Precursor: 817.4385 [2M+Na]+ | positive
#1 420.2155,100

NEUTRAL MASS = 397.2253
FORMULA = C24H31NO4
FRAGMENTS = 420.2155 C24H31NNaO4+
INSTRUMENT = Bruker timsTOF Pro 2
COLLISION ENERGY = 40 eV
CCS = 280.4
